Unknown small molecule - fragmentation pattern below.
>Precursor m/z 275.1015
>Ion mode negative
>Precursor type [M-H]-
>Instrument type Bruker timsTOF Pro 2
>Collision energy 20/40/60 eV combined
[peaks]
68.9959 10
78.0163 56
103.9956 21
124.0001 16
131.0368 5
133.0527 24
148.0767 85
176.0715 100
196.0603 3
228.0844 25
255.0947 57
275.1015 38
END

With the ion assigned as [M-H]-, the free molecule has mass 275.1015 + 1.0073 = 276.1088.
The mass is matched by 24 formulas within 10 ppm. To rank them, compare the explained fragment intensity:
C12H15F3N2O2 +0.8 ppm, 100%
C7H18F2N4O3S +7.3 ppm, 91%
C7H16ClF3N6 +3.9 ppm, 84%
m/z 68.9959 is explained by C12H15F3N2O2 as CF3-; no subformula of C7H18F2N4O3S matches it.
Scoring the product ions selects C12H15F3N2O2 (mass error +0.8 ppm, RDBE 5).
Fragment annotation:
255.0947 C12H13F2N2O2-, loss of hydrogen fluoride (FH)
228.0844 C11H12F2NO2-, loss of CH2FN
176.0715 C10H10NO2-, loss of C2H4F3N
148.0767 C9H10NO-, loss of C3H4F3NO
78.0163 C2H2F2N-, loss of C10H12FNO2
Bond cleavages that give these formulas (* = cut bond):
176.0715 *C(=O)NCc1ccccc1COC
148.0767 *NCc1ccccc1COC
What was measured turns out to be COCc1ccccc1CNC(=O)NCC(F)(F)F, i.e. C12H15F3N2O2.
